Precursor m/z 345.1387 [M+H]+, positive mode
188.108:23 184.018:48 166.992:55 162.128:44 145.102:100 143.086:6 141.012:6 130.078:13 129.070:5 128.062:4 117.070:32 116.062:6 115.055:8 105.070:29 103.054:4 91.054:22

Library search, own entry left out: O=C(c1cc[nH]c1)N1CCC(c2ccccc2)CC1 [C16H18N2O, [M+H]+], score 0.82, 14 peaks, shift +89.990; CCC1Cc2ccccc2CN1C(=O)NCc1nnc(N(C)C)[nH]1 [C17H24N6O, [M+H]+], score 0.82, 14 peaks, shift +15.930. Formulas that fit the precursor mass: C17H20N4O2S (+2.1 ppm), C15H25N2O3PS (-2.7 ppm), C14H24ClF3N2S (+3.9 ppm); 74 CHNOPSFCl formulas within 10 ppm. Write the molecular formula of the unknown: C17H20N4O2S. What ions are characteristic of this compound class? 91.054 = benzyl/tropylium. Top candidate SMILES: CCC1Cc2ccccc2CN1C(=O)NCc1nc(C(N)=O)cs1. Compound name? N-[(4-carbamoyl-1,3-thiazol-2-yl)methyl]-3-ethyl-1,2,3,4-tetrahydroisoquinoline-2-carboxamide. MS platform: Bruker timsTOF Pro 2. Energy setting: 20/40/60 eV combined. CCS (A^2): 184.5.
